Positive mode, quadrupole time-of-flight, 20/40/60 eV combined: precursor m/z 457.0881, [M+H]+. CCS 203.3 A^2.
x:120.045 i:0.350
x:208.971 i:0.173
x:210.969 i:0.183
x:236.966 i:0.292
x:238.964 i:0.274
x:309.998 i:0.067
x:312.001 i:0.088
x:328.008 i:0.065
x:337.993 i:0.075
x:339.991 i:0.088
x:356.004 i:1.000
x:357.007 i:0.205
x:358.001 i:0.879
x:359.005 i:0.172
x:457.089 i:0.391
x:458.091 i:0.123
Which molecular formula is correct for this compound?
C21H21BrN4O3
Annotated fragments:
356.004 C16H11BrN3O2+, 337.993 C16H9BrN3O+, 328.008 C15H11BrN3O+, 309.998 C15H9BrN3+, 236.966 C9H6BrN2O+, 208.971 C8H6BrN2+, 120.045 C7H6NO+
SMILES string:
O=C(NCC1CCCO1)c1ccccc1NCc1cc(=O)n2cc(Br)ccc2n1
What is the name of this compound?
2-[({7-bromo-4-oxo-4H-pyrido[1,2-a]pyrimidin-2-yl}methyl)amino]-N-[(oxolan-2-yl)methyl]benzamide
